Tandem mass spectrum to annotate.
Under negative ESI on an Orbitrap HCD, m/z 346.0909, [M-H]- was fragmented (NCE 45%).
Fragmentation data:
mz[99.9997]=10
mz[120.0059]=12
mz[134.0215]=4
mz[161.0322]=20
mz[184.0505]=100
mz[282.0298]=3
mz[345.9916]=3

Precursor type [M-H]-; M(neutral) = 346.0909 + 1.0073 = 347.0982 Da.
formula_candidates=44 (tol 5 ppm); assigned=C16H12F3N5O; error=-3.5 ppm; rdbe=12
Main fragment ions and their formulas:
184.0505 C10H6N3O-, loss of C6H5F3N2
161.0322 C6H4F3N2-, loss of C10H7N3O
Substructure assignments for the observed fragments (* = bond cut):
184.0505 *C(=O)Nc1cccc(-c2ccn[nH]2)c1
161.0322 *c1cc(C(F)(F)F)nc(C)n1
Answer: C16H12F3N5O, Cc1nc(C(=O)Nc2cccc(-c3ccn[nH]3)c2)cc(C(F)(F)F)n1
